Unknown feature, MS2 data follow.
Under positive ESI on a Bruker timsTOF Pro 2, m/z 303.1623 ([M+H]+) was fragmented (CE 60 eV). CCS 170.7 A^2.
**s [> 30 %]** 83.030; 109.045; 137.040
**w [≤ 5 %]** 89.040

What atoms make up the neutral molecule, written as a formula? C16H19FN4O
Which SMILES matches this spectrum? c1ccc(C(=O)N2CCC(Cn3cncn3)CC2)c(F)c1C
